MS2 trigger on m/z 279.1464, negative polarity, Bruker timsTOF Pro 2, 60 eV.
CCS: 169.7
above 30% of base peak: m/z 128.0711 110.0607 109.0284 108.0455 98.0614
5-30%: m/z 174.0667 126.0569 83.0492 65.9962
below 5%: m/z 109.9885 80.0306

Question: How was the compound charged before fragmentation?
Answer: [M-H]-
Question: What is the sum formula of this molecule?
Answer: C13H20N4O3
Question: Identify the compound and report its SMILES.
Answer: CCOc1cc(NCC2(C(N)=O)CCOCC2)ncn1
